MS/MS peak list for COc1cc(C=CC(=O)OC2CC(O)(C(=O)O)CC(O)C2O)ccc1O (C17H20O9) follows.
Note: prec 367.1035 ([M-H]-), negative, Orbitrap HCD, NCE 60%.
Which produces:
59.013 6 C2H3O2-
60.992 5
67.018 19 C4H3O-
69.034 6 C4H5O-
71.013 6 C3H3O2-
81.034 5 C5H5O-
85.029 21 C4H5O2-
87.008 26 C3H3O3-
93.034 94 C6H5O-
111.045 12 C6H7O2-
117.034 7 C8H5O-
127.039 6 C6H7O3-
134.037 70 C8H6O2-
173.045 5 C7H9O5-
191.055 100 C7H11O6-
193.050 9 C10H9O4-
